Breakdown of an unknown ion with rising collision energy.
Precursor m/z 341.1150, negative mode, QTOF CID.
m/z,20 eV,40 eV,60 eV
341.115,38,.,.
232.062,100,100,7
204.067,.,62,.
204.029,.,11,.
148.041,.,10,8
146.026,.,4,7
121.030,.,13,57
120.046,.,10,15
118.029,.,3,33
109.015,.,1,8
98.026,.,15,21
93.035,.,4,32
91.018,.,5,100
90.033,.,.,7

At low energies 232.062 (C12H10NO4-) dominates the spectrum; 91.018 (C6H3O-) does so at high energies.
{"adduct": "[M-H]-", "fragments": "232.062 C12H10NO4-; 204.067 C11H10NO3-; 121.030 C7H5O2-; 120.046 C7H6NO-; 118.029 C7H4NO-; 98.026 C4H4NO2-; 93.035 C6H5O-; 91.018 C6H3O-", "formula": "C18H18N2O5", "smiles": "O=C1CC(C(=O)NCc2ccc3c(c2)OCO3)CN1Cc1ccco1"}
